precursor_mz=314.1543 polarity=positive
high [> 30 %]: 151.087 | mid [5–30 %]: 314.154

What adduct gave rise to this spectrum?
[M+H]+
Which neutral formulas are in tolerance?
C12H28NO4PS (-2.1 ppm), C14H23N3O3S (+3.2 ppm), C9H21F2N7OS (-8.3 ppm), C13H22F3NO4 (-9.8 ppm); 33 CHNOPSFCl formulas within 10 ppm
Write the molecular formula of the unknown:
C14H23N3O3S
Deduce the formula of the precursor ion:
C14H24N3O3S+
Can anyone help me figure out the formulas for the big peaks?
151.087 C8H11N2O+
Structure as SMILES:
c1c(C(=O)N2CCS(=O)(=O)C(C)(C)C2)nn(C)c1C(C)C
Which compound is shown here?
2,2-dimethyl-4-[1-methyl-5-(propan-2-yl)-1H-pyrazole-3-carbonyl]-1lambda6-thiomorpholine-1,1-dione
Instrument:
Bruker timsTOF Pro 2
CE:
20 eV
CCS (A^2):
174.5
